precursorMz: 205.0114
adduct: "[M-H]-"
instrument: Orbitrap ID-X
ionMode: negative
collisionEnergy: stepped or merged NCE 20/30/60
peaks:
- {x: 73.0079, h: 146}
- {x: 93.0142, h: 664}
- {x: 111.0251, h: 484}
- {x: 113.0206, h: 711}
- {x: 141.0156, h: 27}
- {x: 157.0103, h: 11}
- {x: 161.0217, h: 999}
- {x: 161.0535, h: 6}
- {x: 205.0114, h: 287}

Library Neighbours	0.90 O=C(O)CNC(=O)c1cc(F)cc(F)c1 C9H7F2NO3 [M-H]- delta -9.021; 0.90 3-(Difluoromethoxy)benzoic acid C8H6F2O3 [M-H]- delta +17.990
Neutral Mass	206.0191
Formula	C8H5F3O3
Fragments	161.0217 C7H4F3O-, 113.0206 C6H3F2-, 111.0251 C6H4FO-, 93.0142 C6H2F-, 73.0079 C6H-
Name	3-(difluoromethoxy)-5-fluorobenzoic acid
Smiles	O=C(O)c1cc(F)cc(OC(F)F)c1
